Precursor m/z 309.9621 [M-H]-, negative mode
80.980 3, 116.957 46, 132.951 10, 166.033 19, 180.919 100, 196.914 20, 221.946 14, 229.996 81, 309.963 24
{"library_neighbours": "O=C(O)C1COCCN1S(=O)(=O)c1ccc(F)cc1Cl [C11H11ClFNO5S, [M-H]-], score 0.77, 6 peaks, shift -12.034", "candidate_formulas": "C8H8ClFN3O3PS (-0.9 ppm), C9H10ClNO5S2 (+1.6 ppm), C8H6ClNO10 (+4.4 ppm), C10H2F5NO3S (+5.9 ppm), C8H3ClN7O3P (-9.6 ppm); 60 CHNOPSFCl formulas within 10 ppm", "formula": "C9H10ClNO5S2", "fragments": "229.996 C8H8NO3S2-, 221.946 C6H5ClNO2S2-, 180.919 C4H2ClO2S2-, 116.957 C4H2ClS-", "smiles": "S(=O)(=O)(c1ccc(Cl)s1)N1CCOCC1C(=O)O", "name": "4-[(5-chlorothiophen-2-yl)sulfonyl]morpholine-3-carboxylic acid", "instrument": "Bruker timsTOF Pro 2", "collision_energy": "20 eV", "ccs": "160.6"}
